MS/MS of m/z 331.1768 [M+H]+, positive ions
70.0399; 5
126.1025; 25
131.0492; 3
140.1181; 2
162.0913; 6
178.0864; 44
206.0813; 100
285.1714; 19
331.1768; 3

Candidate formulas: C16H30Cl2F2 (+0.8 ppm), C17H22N4O3 (+1.0 ppm), C17H30O2S2 (+2.4 ppm), C16H27ClN2O3 (-4.5 ppm), C12H22F4N4O2 (+5.0 ppm); 20 CHNOPSFCl formulas within 5 ppm
Assigned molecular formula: C17H22N4O3
What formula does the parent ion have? C17H23N4O3+
SMILES: CC(C)Cn1ncnc1CN1CCOc2ccccc2C1C(=O)O
Which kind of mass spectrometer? Orbitrap ID-X
Which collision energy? 30% (normalized)
